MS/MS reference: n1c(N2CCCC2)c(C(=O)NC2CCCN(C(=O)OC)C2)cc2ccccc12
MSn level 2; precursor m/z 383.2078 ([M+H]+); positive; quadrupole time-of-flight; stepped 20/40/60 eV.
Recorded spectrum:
strong (>30%): 207.0925 225.1030 383.2086
medium (5-30%): 128.0502 180.0816 197.0799 206.0847
weak (<5%): 181.0780
